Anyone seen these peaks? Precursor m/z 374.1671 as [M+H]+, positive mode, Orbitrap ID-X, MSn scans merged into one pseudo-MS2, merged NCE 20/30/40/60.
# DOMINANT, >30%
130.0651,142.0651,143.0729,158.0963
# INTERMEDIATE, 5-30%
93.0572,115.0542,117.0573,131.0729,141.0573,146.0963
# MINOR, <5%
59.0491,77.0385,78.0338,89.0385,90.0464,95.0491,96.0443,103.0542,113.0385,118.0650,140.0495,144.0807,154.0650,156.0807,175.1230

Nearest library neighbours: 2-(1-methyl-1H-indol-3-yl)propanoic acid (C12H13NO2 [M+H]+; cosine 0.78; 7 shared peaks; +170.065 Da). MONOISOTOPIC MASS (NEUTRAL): 373.1613. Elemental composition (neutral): C17H22F3N3O3. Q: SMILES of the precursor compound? CC(C)(NC(=O)C(F)(F)F)C(=O)N1CCC(O)(Cc2ccccn2)CC1.
